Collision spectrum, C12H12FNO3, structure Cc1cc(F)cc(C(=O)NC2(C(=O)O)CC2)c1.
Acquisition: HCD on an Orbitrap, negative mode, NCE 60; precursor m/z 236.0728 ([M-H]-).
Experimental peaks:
large [30-100%] | 89.039 / 109.045
medium [5-30%] | 41.998 / 44.998 / 52.019
